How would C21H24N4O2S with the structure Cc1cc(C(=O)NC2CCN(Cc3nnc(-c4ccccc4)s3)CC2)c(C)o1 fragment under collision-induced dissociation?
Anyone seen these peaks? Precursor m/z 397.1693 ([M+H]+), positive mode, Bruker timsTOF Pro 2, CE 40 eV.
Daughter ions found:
m_z: 123.0447 h: 1.00
m_z: 192.1023 h: 0.17
m_z: 235.1447 h: 0.07
